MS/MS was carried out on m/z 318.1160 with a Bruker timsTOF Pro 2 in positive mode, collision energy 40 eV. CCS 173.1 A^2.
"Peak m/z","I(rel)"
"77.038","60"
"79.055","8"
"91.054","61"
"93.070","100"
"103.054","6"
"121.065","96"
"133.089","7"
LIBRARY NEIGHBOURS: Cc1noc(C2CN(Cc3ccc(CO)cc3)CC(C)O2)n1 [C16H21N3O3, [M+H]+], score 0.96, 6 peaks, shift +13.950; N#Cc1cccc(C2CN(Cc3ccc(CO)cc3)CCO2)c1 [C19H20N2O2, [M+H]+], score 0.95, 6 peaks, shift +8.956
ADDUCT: [M+H]+
NEUTRAL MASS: 317.1086
CANDIDATE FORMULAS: C17H19NO3S (+0.5 ppm), C9H15F4N5O3 (-7.5 ppm), C17H16FNO4 (+7.5 ppm), C13H15N7OS (+9.0 ppm); 48 CHNOPSFCl formulas within 10 ppm
FORMULA: C17H19NO3S
SMILES: CN(Cc1ccc(CO)cc1)C1CS(=O)(=O)c2ccccc21
